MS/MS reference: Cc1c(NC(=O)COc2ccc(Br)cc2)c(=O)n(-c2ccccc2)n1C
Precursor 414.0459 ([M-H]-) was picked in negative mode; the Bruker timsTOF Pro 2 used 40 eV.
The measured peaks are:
78.918;30,
92.052;11,
109.040;4,
170.946;100,
170.953;17,
202.097;3,
214.063;71,
229.085;3
